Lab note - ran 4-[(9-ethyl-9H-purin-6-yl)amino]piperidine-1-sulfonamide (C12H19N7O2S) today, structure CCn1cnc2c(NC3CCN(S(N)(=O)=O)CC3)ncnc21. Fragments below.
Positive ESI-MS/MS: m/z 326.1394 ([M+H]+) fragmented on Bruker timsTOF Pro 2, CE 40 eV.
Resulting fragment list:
ions = [(84.0816, 10.0, "C5H10N+"), (133.0270, 10.9), (136.0646, 3.6), (147.0656, 4.1, "C7H7N4+"), (164.0920, 100.0, "C7H10N5+"), (164.0978, 13.5), (165.0908, 3.2), (175.0787, 6.0), (176.0834, 12.2), (247.1618, 14.7)]
